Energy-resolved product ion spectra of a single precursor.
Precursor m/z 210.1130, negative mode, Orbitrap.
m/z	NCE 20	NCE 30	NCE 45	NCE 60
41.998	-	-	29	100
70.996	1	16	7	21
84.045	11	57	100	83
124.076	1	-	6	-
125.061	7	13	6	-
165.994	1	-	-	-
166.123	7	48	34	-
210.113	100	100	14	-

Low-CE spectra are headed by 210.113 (C11H16NO3-); high-CE spectra are headed by 41.998 (CNO-).
{"adduct": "[M-H]-", "fragments": "166.123 C10H16NO-, 125.061 C7H9O2-, 84.045 C4H6NO-, 41.998 CNO-", "formula": "C11H17NO3", "smiles": "O=C(O)C1CCC(NC(=O)C2CC2)CC1"}
